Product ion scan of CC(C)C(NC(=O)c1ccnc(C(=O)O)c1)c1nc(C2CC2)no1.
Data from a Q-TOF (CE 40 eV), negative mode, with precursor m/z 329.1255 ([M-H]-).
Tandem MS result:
x=78.035, relInt=67, ann=C5H4N- / x=104.037, relInt=15 / x=130.042, relInt=8 / x=132.033, relInt=66, ann=C7H4N2O- / x=136.051, relInt=32, ann=C6H6N3O- / x=159.057, relInt=32, ann=C9H7N2O- / x=160.065, relInt=44, ann=C9H8N2O- / x=163.089, relInt=17, ann=C9H11N2O- / x=174.078, relInt=10 / x=175.038, relInt=42 / x=175.088, relInt=100, ann=C10H11N2O- / x=183.138, relInt=10 / x=190.097, relInt=11 / x=202.073, relInt=10 / x=211.136, relInt=19
Ion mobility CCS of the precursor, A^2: 183.4
